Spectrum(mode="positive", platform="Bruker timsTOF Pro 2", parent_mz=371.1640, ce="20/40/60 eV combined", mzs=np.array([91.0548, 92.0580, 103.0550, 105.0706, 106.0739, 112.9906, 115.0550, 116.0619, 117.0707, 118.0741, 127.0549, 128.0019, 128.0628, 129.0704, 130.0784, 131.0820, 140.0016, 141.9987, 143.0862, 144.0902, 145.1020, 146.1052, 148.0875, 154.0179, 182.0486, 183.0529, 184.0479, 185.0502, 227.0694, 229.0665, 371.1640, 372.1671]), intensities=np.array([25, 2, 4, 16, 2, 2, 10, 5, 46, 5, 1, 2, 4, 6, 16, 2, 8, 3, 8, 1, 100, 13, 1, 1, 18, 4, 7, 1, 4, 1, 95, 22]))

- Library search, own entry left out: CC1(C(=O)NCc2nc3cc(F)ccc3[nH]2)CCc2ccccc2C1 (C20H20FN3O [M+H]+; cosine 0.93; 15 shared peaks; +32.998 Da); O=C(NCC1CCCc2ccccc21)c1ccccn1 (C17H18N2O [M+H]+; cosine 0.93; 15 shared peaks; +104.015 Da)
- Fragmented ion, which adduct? [M+H]+
- Determine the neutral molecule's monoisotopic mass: 370.1560
- what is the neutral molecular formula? C20H23ClN4O
- Neutral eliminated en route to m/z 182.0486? C12H15NO
- Structure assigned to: 5-chloro-2-(pyrrolidin-1-yl)-N-[(1,2,3,4-tetrahydronaphthalen-1-yl)methyl]pyrimidine-4-carboxamide
- Which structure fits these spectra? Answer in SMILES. O=C(NCC1CCCc2ccccc21)c1nc(N2CCCC2)ncc1Cl
